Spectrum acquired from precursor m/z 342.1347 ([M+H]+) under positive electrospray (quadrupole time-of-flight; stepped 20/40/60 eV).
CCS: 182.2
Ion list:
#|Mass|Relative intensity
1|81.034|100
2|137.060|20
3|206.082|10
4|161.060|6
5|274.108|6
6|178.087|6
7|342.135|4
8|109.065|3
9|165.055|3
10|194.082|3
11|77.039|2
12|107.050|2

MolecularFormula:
C19H19NO5
Top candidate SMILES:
COc1ccc(OCC(=O)N(Cc2ccco2)Cc2ccco2)cc1
